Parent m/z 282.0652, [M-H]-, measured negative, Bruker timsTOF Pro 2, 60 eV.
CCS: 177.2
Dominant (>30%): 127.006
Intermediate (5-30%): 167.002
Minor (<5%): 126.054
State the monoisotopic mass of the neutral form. 283.0724
Top-ranked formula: C12H14ClN3O3
Annotated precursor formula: C12H13ClN3O3-
Note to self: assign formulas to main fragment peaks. 167.002 C7H4ClN2O-, 127.006 C5H4ClN2-
Structure, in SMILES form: O=C(CN1CCCC1C(=O)O)Nc1ccc(Cl)cn1
Molecule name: 1-{[(5-chloropyridin-2-yl)carbamoyl]methyl}pyrrolidine-2-carboxylic acid
